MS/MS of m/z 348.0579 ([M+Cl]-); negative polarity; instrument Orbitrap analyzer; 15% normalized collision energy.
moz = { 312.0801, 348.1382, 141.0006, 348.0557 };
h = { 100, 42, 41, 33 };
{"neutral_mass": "313.0885", "candidate_formulas": "C16H15N3O2S (0.0 ppm), C8H16F5N3O2S (+0.5 ppm), C14H17FNO4P (+1.8 ppm), C9H12FN9OS (+4.9 ppm); 26 CHNOPSFCl formulas within 5 ppm", "formula": "C16H15N3O2S", "fragments": "312.0801 C16H14N3O2S-", "smiles": "Cc1noc(C)c1C(=O)NCc1ccnc(-c2cccs2)c1"}
